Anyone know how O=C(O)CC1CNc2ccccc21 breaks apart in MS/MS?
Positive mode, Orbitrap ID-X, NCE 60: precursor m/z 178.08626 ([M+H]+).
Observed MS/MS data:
| m/z | rel. int. | ion |
|---|---|---|
| 86.00339 | 70 |  |
| 91.05407 | 578 | C7H7+ |
| 115.05419 | 39 | C9H7+ |
| 117.05731 | 122 | C8H7N+ |
| 118.06500 | 999 | C8H8N+ |
| 130.06512 | 20 | C9H8N+ |
| 132.08077 | 27 | C9H10N+ |
